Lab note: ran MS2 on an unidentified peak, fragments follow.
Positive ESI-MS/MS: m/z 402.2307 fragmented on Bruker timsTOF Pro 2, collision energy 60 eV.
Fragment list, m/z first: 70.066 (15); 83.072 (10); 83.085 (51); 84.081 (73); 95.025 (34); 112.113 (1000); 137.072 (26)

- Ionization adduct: [M+H]+
- Enter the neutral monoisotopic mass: 401.2227
- State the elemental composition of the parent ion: C21H29FN5O2+
- Write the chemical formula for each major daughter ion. 112.113 C7H14N+; 84.081 C5H10N+; 83.085 C6H11+
- What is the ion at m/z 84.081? C5H10N+
- What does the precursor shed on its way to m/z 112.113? C14H15FN4O2
- Substructure-indicative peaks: 84.081 = tetrahydropyridinium (piperidine type)
- What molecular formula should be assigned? C21H28FN5O2
- Which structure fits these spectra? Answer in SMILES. CCCn1cc(C(=O)Nc2cc(NC(=O)CN3CCCCC3C)ccc2F)cn1
